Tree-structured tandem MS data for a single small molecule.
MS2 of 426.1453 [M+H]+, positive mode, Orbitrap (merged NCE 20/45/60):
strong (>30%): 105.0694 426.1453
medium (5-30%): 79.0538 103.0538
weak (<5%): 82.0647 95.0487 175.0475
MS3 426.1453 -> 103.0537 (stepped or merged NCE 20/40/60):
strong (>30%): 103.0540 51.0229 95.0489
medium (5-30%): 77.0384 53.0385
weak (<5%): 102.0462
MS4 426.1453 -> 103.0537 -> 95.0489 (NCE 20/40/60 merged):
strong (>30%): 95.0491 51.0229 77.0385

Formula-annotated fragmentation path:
C20H23F3N3O2S+ -(C12H16F3N3O2S)-> C8H7+
FORMULA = C20H22F3N3O2S
SMILES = O=S(=O)(CCc1ccccc1)N1CCC2CN(c3ccc(C(F)(F)F)cn3)CC21
NAME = 2-[1-(2-phenylethanesulfonyl)-octahydropyrrolo[2,3-c]pyrrol-5-yl]-5-(trifluoromethyl)pyridine
